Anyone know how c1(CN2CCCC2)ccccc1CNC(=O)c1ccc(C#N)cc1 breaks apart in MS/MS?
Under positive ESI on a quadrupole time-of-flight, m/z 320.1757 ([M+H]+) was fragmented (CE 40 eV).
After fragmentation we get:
abundant [30-100%] at m/z 130.0291 [C8H4NO+].
less abundant [5-30%] at m/z 102.0342 [C7H4N+] 105.0703 [C8H9+] 118.0655 [C8H8N+].
Ion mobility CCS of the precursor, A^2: 181.9
